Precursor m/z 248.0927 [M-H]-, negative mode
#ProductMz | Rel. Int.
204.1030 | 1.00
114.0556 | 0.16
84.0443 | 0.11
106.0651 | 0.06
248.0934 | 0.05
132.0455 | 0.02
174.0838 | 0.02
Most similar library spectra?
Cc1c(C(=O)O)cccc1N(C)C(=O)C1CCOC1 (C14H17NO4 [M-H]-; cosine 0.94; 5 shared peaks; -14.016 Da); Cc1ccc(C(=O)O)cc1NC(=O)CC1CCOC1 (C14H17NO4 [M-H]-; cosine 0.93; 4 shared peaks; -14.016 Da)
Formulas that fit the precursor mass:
C11H17F2NOS (+0.3 ppm), C13H15NO4 (-0.5 ppm), C14H11N5 (-5.9 ppm), C11H14F3NO2 (+9.3 ppm); 10 CHNOPSFCl formulas within 10 ppm
Neutral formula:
C13H15NO4
Write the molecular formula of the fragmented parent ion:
C13H14NO4-
Propose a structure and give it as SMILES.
Cc1ccc(NC(=O)C2CCOC2)cc1C(=O)O
Which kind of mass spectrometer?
Bruker timsTOF Pro 2
Energy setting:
stepped 20/40/60 eV
CCS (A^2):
178.6
